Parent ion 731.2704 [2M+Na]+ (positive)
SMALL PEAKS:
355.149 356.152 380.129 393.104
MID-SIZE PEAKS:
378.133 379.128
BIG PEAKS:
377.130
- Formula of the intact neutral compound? C20H22N2O2S
- Precursor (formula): C40H44N4NaO4S2+
- Instrument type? Bruker timsTOF Pro 2
- Energy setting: stepped 20/40/60 eV
- CCS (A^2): 274.5
